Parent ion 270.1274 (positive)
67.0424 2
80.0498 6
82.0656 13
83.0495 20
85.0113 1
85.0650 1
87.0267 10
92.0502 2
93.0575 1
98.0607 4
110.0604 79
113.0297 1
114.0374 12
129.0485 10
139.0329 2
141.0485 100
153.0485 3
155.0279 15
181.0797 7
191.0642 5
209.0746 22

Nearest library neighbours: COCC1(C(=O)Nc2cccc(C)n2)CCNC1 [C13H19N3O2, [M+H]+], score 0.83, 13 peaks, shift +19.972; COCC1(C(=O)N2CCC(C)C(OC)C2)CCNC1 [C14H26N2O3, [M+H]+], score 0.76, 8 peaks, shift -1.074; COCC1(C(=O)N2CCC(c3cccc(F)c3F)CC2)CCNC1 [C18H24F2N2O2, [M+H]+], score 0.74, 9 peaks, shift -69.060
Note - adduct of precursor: [M+H]+
Empirical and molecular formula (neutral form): C12H19N3O2S
2D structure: COC1(C(=O)Nc2nc(C)c(C)s2)CCNCC1
Instrument: Bruker timsTOF Pro 2
CE: 40 eV
Collision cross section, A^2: 165.1
